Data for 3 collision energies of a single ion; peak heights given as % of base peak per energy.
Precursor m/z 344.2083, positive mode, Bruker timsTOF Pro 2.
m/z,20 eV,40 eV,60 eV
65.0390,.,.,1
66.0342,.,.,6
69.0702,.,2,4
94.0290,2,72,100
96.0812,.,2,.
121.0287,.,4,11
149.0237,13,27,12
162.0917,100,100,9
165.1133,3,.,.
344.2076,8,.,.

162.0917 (C10H12NO+) dominates at low energy and 94.0290 (C5H4NO+) at high energy.
Question: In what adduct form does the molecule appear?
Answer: [M+H]+
Question: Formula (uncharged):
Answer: C18H25N5O2
Question: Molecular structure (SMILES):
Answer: O=C(c1cccn1C1CCCC1)N1CCCC(O)(Cn2ccnn2)C1
